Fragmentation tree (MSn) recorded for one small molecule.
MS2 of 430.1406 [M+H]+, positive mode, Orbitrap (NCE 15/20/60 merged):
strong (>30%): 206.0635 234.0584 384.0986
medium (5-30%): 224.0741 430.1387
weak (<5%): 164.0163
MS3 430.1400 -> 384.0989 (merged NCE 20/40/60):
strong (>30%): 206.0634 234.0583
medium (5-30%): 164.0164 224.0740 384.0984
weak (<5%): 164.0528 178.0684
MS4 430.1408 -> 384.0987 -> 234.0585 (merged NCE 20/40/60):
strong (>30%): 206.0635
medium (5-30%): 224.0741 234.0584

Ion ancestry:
C19H23F3N3O3S+ -(C2H6O)-> C17H17F3N3O2S+ -(C5H5F3N2)-> C12H12NO2S+
Proposed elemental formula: C19H22F3N3O3S
Structure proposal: CCOC(=O)c1c(NC(=O)Cn2nc(C(F)(F)F)cc2C)sc2c1CCC(C)C2
